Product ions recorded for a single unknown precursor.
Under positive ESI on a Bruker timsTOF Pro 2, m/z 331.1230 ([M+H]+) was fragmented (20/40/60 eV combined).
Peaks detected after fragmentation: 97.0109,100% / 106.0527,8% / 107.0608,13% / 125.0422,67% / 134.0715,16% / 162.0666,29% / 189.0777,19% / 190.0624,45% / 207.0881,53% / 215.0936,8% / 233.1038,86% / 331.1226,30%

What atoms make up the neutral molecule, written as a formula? C16H18N4O2S. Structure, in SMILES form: Cc1cc(C(=O)NC(C)Cc2cccs2)c2c(=O)[nH]n(C)c2n1.
